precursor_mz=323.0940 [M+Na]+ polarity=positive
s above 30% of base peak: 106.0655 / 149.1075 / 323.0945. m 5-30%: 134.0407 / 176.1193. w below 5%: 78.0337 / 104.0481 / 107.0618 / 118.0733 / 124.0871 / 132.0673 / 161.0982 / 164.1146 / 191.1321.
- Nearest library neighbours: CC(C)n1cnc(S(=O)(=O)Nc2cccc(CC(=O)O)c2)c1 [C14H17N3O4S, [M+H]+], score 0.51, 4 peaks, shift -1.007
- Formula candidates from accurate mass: C15H16N4OS (+1.0 ppm), C9H19Cl2FN6 (+5.2 ppm), C15H13FN4O2 (+8.4 ppm); 41 CHNOPSFCl formulas within 10 ppm
- Anyone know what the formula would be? C15H16N4OS
- What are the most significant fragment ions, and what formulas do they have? 149.1075 C9H13N2+, 106.0655 C7H8N+, 78.0337 C5H4N+
- Key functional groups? tertiary amine, pyridine, thiophene
- Can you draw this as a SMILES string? CC(c1ccccn1)N(C)Cc1nnc(-c2cccs2)o1
- What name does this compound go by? methyl[1-(pyridin-2-yl)ethyl]{[5-(thiophen-2-yl)-1,3,4-oxadiazol-2-yl]methyl}amine
- Which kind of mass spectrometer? Bruker timsTOF Pro 2
- CE: 20/40/60 eV combined
- CCS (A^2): 177.0
